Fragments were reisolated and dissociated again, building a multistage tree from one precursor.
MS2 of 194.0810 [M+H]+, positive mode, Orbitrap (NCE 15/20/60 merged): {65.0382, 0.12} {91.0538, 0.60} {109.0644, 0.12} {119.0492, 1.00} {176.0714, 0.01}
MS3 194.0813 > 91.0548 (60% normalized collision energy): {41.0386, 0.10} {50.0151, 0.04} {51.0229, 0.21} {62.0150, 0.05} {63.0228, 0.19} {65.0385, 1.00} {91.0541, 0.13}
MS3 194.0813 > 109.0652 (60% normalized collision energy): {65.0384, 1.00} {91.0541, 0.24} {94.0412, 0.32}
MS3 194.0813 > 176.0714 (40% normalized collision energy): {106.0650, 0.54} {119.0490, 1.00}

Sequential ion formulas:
C10H12NO3+ -(C3H5NO3)-> C7H7+
C10H12NO3+ -(H2O)-> C10H10NO2+
Which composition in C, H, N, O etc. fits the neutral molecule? C10H11NO3. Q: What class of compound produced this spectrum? Organic acids and derivatives > Carboxylic acids and derivatives. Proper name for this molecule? 4-Methylhippuric acid. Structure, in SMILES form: C(NC(=O)c1ccc(C)cc1)C(=O)O.
